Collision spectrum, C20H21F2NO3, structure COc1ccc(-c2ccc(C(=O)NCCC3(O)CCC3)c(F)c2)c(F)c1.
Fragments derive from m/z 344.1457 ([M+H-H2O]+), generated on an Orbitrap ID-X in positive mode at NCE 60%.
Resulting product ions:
strong (>30%): 247.0567 [C14H9F2O2+] 204.0383 [C12H6F2O+]
medium (5-30%): 219.0618 [C13H9F2O+] 79.0541 [C6H7+] 81.0698 [C6H9+] 176.0434 [C11H6F2+] 232.0333 [C13H6F2O2+] 188.0433 [C12H6F2+]
